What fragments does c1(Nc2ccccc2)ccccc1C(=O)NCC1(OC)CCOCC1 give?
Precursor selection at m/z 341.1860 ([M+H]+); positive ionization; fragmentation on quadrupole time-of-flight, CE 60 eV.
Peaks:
- large (> 30 %): 167.074 [C12H9N+], 196.077 [C13H10NO+]
- medium (5–30 %): 195.069 [C13H9NO+]
- small (≤ 5 %): 166.066 [C12H8N+], 178.066 [C13H8N+]
